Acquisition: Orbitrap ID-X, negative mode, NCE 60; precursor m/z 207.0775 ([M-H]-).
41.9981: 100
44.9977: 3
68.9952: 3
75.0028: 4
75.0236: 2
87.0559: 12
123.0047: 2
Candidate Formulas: C10H12N2O3 (-0.1 ppm), C8H14F2N2S (+1.0 ppm), C5H13ClN6O (+4.0 ppm)
Formula: C10H12N2O3
Precursor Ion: C10H11N2O3-
Diagnostic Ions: 41.9981 = cyanate
Smiles: CN(C)C(=O)Nc1cccc(C(=O)O)c1
